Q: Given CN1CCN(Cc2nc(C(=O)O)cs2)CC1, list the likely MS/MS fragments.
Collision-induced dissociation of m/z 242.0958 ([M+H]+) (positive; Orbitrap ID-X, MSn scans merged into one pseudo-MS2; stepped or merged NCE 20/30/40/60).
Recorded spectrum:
42.0338 377
44.0495 20
56.0494 28
70.0649 941
83.0602 29
98.0836 94
113.1070 999
242.0956 332
